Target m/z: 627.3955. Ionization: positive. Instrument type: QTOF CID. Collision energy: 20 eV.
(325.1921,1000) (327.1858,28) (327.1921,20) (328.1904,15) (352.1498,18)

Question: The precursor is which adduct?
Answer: [2M+Na]+
Question: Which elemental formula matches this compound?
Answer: C15H30N2O2S
Question: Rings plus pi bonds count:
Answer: 2
